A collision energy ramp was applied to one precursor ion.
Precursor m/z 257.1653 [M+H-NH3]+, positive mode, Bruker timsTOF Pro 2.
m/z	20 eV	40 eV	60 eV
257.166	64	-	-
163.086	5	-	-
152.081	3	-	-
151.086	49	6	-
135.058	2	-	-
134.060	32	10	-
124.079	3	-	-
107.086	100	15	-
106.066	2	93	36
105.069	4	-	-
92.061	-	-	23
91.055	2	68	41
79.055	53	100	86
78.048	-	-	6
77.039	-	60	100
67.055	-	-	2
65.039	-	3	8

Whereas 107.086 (C8H11+) is the most intense fragment under gentle conditions, 77.039 (C6H5+) prevails under harsh ones.
Interpreted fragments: 151.086 C8H11N2O+; 134.060 C8H8NO+; 107.086 C8H11+; 106.066 C7H8N+; 92.061 C7H8+; 91.055 C7H7+; 79.055 C6H7+; 77.039 C6H5+
What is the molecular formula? C16H23N3O
Structure, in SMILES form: Cc1cnc(C(=O)NC2CCC3(CC2)CC3N)cc1C
